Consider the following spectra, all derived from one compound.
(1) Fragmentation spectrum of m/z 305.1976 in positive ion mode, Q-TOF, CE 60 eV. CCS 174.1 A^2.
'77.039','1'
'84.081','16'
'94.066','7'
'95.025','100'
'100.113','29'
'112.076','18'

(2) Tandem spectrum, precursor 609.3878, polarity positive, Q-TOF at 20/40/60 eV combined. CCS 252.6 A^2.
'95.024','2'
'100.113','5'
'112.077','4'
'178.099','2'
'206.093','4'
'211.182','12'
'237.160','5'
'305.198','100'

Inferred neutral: 304.1903 from 305.1976 as [M+H]+; 304.1903 from 609.3878 as [2M+H]+
Give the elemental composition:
C16H24N4O2
Which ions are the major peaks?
from the [M+H]+ precursor, 112.076 C6H10NO+, 100.113 C6H14N+, 95.025 C4H3N2O+, 94.066 C6H8N+, 84.081 C5H10N+
Best-matching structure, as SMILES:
CC1CCN(C(=O)C2CCN(C(=O)c3cn[nH]c3)CC2)CC1
